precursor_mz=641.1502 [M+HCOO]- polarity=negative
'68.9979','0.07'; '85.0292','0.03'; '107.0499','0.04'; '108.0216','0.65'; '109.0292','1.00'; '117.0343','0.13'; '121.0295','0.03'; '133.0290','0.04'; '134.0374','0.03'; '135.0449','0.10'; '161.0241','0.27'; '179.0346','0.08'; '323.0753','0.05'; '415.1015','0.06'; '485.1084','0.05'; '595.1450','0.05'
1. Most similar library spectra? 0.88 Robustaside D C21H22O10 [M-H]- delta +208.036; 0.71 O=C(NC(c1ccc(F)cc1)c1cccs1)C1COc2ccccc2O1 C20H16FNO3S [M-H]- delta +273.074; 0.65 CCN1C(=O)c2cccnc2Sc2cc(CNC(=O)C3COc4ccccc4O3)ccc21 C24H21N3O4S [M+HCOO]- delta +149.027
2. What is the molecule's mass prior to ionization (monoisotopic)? 596.1530
3. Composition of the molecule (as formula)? C30H28O13
4. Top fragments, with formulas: 161.0241 C9H5O3-; 109.0292 C6H5O2-; 108.0216 C6H4O2-
5. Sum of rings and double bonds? 17
6. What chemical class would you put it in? Lipids and lipid-like molecules / Saccharolipids
7. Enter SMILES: O=C1C=CC(O)(C=CC(=O)OCC2OC(Oc3ccc(O)cc3)C(O)C(OC(=O)C=CC3(O)C=CC(=O)C=C3)C2O)C=C1
8. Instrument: Orbitrap ID-X, MSn scans merged into one pseudo-MS2
9. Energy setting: stepped or merged NCE 15/20/30/40/60
